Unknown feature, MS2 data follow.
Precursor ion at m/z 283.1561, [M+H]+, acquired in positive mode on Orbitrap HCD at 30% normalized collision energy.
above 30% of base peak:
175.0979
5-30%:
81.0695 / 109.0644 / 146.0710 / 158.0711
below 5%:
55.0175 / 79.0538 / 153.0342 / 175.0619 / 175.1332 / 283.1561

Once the [M+H]+ adduct is accounted for, M = 283.1561 - 1.0073 = 282.1488 Da.
My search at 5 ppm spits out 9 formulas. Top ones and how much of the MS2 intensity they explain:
C13H19FN4O2 -1.3 ppm, 96%
C8H20ClFN8 +1.7 ppm, 78%
C16H18N4O +2.7 ppm, 100%
C14H23N2O2P -3.2 ppm, 24%
C15H23ClN2O -3.8 ppm, 25%
The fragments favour C16H18N4O (+2.7 ppm; RDBE 10).
The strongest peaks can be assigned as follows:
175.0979 C9H11N4+, loss of C7H8O
158.0711 C9H8N3+, loss of C7H11NO
146.0710 C8H8N3+, loss of C8H11NO
109.0644 C7H9O+, loss of C9H10N4
81.0695 C6H9+, loss of C10H10N4O
79.0538 C6H7+, loss of C10H12N4O
Spectrum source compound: O=C(NCc1nncn1-c1ccccc1)C1CC12CCC2, C16H18N4O.
